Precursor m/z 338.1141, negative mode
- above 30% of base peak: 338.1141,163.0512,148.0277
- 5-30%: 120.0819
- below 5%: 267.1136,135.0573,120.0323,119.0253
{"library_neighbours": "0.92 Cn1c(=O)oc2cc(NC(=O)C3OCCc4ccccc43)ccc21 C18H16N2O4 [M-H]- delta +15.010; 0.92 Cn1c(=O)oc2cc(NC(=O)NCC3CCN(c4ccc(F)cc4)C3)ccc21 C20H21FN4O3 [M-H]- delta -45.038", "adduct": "[M-H]-", "neutral_mass": "339.1219", "candidate_formulas": "C18H17N3O4 (-1.6 ppm), C11H19F6N3S (+2.9 ppm), C21H16F3N (-6.2 ppm), C9H22N7O3PS (-8.5 ppm); 62 CHNOPSFCl formulas within 10 ppm", "formula": "C18H17N3O4", "smiles": "CCc1ccccc1NC(=O)C(=O)Nc1ccc2c(c1)oc(=O)n2C", "instrument": "Bruker timsTOF Pro 2", "collision_energy": "stepped 20/40/60 eV", "ccs": "196.5"}
